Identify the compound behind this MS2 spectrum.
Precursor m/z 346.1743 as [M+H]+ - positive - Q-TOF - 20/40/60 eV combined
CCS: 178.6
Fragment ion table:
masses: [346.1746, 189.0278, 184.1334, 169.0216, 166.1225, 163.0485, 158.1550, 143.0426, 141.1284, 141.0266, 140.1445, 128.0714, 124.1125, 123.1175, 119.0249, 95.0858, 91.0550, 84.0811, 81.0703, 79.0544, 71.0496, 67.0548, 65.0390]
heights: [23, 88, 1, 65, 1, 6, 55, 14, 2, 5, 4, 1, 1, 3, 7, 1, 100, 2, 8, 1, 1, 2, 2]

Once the [M+H]+ adduct is accounted for, M = 346.1743 - 1.0073 = 345.1670 Da.
Elemental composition C16H22F3N3O2 (+1.8 ppm, RDBE 6), picked from 48 formulas within 10 ppm.
Observed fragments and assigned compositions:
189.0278 C7H4F3N2O+, loss of C9H19NO
163.0485 C6H6F3N2+, loss of C10H17NO2
158.1550 C9H20NO+, loss of C7H3F3N2O
140.1445 C9H18N+, loss of C7H5F3N2O2
123.1175 C9H15+, loss of C7H8F3N3O2
81.0703 C6H9+, loss of C10H14F3N3O2
Confirmed: CC(C)CC1(CO)CCCN1C(=O)Nc1ccc(C(F)(F)F)nc1 (C16H22F3N3O2).
